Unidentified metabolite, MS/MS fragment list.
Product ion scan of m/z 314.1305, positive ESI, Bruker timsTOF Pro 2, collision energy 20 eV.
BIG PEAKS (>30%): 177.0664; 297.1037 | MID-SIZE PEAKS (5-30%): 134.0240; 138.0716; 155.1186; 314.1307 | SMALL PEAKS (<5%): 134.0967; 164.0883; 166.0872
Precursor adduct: [M+H]+
What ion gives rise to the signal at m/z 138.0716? C8H9FN+
Formula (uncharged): C17H16FN3O2
What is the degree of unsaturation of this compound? 11
What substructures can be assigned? amide; secondary amine; nitrile; benzene ring; piperazine; furan; aryl fluoride
Assigned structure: Cc1oc(C#N)cc1C(=O)N1CCNC(c2cccc(F)c2)C1
